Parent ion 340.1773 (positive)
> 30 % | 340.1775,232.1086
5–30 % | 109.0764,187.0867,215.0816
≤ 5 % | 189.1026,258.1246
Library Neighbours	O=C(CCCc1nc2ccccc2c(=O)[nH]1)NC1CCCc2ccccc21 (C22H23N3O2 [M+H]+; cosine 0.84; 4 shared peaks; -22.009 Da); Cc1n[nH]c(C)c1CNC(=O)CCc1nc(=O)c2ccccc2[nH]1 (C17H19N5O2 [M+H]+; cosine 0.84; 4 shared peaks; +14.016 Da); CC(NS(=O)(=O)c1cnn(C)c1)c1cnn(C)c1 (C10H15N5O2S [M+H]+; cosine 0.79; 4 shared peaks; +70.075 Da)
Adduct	[M+H]+
Neutral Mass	339.1695
Candidate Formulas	C18H21N5O2 (+1.5 ppm), C15H22FN5O3 (-1.9 ppm), C15H22F5N3 (-9.9 ppm); 34 CHNOPSFCl formulas within 10 ppm
Formula	C18H21N5O2
Smiles	COc1ccc(-n2nc(C(=O)NC(C)c3cnn(C)c3)cc2C)cc1
Instrument	Bruker timsTOF Pro 2
Collision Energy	20 eV
Ccs	183.0
